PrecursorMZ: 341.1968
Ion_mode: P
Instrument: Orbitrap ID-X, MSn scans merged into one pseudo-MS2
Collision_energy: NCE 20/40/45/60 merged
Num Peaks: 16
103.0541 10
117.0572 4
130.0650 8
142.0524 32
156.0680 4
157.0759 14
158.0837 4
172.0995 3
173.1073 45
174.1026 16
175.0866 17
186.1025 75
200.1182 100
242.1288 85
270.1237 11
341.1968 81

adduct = [M+H]+
formula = C19H24N4O2
fragments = 242.1288 C14H16N3O+; 200.1182 C12H14N3+; 186.1025 C11H12N3+
rdbe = 10
smiles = Cc1cc(C)c2ccc(N3CCOC(C(=O)N4CCCC4)C3)nc2n1
